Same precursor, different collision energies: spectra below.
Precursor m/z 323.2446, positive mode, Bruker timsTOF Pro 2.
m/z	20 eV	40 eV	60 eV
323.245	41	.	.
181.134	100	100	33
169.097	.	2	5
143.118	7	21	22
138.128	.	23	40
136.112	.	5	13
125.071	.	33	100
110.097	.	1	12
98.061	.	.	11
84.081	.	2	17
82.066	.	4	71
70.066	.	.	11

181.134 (C10H17N2O+) is most intense at low collision energy but is overtaken by 125.071 (C6H9N2O+) at high collision energy.
What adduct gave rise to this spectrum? [M+H]+
Give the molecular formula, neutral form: C17H30N4O2
SMILES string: C=C(C)CN1CCC(NC(=O)N2CCN3CCOCC3C2)CC1
